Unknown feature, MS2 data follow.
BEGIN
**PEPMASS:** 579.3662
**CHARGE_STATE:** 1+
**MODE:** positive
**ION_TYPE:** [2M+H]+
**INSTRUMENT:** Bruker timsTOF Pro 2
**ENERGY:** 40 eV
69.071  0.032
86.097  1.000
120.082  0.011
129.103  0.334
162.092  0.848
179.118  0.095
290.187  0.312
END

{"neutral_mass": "289.1790", "precursor_ion": "C32H47N6O4+", "fragments": "162.092 C10H12NO+, 129.103 C6H13N2O+, 86.097 C5H12N+", "formula": "C16H23N3O2", "rdbe": "7", "groups": "amide, urea, benzene ring", "smiles": "CC(=O)Nc1cccc(C(C)NC(=O)NCC2CCC2)c1"}
